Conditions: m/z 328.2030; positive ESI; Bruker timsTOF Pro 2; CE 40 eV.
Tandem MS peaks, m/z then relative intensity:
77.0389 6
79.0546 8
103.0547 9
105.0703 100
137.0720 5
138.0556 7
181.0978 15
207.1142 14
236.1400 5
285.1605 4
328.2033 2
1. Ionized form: [M+H]+
2. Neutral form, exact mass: 327.1947
3. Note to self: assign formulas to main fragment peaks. 207.1142 C11H15N2O2+, 181.0978 C9H13N2O2+, 105.0703 C8H9+, 103.0547 C8H7+, 79.0546 C6H7+
4. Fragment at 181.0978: C9H13N2O2+
5. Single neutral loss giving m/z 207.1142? C8H11N
6. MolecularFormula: C19H25N3O2
7. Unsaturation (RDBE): 9
8. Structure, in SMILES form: CC(C)c1cc(C(=O)N2CCN(CCc3ccccc3)CC2)no1
